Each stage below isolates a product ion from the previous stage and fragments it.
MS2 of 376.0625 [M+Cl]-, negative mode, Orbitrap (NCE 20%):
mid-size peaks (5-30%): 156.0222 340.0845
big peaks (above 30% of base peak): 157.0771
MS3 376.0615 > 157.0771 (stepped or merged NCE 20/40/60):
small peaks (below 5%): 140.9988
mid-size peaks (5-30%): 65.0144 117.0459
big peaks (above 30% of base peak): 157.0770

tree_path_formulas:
C18H16Cl2N3O2- -(C8H7Cl2NO2)-> C10H9N2-
Formula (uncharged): C18H16ClN3O2. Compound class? Organoheterocyclic compounds > Quinolines and derivatives. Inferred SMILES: COc1ccc(Cl)cc1NC(=O)Nc1cc(C)nc2ccccc12.
